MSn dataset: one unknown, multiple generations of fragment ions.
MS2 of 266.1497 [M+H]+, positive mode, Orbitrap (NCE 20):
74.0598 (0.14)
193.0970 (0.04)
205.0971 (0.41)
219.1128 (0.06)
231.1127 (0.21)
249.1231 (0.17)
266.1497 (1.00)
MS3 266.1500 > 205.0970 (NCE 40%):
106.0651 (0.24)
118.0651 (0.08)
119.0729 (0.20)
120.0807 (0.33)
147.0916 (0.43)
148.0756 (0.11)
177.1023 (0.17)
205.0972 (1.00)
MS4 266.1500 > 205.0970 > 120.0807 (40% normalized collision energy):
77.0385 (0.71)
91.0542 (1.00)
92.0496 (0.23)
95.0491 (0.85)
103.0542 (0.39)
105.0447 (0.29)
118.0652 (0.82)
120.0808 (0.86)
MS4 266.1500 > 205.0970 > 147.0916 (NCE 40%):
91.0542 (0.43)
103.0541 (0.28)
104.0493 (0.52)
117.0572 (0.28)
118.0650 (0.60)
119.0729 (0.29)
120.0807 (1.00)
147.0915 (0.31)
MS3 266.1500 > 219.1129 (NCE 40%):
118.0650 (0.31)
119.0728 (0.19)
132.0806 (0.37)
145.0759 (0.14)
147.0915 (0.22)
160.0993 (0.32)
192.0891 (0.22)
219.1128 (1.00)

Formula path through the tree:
C13H20N3O3+ -(C2H7NO)-> C11H13N2O2+ -(C3H3NO2)-> C8H10N+
C13H20N3O3+ -(C2H7NO)-> C11H13N2O2+ -(C2H2O2)-> C9H11N2+
C13H20N3O3+ -(CH5NO)-> C12H15N2O2+
1. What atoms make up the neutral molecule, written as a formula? C13H19N3O3
2. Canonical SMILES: NCC(O)CNc1ccc(N2CCOCC2=O)cc1
